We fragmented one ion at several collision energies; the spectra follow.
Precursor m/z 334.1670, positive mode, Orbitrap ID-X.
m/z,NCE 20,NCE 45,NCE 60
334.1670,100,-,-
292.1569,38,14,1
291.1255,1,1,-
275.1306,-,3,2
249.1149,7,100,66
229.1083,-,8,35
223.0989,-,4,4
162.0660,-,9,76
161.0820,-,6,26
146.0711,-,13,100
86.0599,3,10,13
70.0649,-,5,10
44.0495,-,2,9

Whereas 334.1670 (C16H21FN5O2+) is the most intense fragment under gentle conditions, 146.0711 (C8H8N3+) prevails under harsh ones.
adduct: [M+H]+
fragments: 292.1569 C14H19FN5O+; 249.1149 C12H14FN4O+; 229.1083 C12H13N4O+; 161.0820 C8H9N4+; 146.0711 C8H8N3+; 86.0599 C4H8NO+; 70.0649 C4H8N+
formula: C16H20FN5O2
smiles: CC(=O)N1CCN(c2cc(-c3noc(C(C)(C)F)n3)ccn2)CC1
